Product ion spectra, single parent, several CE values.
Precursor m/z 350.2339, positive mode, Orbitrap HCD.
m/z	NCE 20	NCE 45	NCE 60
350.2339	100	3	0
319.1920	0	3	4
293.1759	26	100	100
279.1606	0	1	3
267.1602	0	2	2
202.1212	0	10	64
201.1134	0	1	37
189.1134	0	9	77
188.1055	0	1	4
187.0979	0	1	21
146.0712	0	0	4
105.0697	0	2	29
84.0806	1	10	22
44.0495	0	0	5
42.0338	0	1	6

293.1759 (C18H21N4+) becomes the base peak at high energy, while 350.2339 (C21H28N5+) holds that role at low energy.
{"adduct": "[M+H]+", "formula": "C21H27N5", "smiles": "Cc1c(C)n(CCc2ccccc2)c2ncnc(N3CCN(C)CC3)c12"}
